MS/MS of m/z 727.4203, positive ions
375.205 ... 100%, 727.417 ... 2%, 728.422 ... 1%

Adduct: [2M+Na]+
Formula: C22H28N2O2
Precursor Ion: C44H56N4NaO4+
Instrument: Bruker timsTOF Pro 2
Collision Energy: stepped 20/40/60 eV
Ccs: 285.6
